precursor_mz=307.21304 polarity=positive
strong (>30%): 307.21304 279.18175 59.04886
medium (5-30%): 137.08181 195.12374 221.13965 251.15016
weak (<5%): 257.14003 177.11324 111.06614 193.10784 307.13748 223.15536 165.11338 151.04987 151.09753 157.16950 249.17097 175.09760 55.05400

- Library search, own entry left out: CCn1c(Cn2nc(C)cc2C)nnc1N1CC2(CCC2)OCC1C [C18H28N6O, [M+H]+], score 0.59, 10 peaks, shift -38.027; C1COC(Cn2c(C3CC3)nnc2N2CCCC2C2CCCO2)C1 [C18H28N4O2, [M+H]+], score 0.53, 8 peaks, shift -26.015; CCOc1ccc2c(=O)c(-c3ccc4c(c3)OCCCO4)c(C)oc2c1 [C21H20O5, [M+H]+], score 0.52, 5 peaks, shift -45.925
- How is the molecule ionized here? [M+H]+
- What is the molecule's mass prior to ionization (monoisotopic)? 306.2056
- Which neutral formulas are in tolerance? C16H26N4O2 (+0.6 ppm), C9H26N10S (-1.6 ppm), C16H34OS2 (+2.1 ppm), C11H27ClN8 (+3.4 ppm), C14H31N2O3P (-4.8 ppm); 7 CHNOPSFCl formulas within 5 ppm
- Deduce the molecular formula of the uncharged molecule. C16H26N4O2
- MS2 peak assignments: 279.18175 C14H23N4O2+, 137.08181 C6H9N4+, 59.04886 C3H7O+
- Deduced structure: COCCn1c(C2CCC2)nnc1N1CCOC2(CCC2)C1
- MS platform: Orbitrap ID-X
- CE: stepped or merged NCE 20/45/60
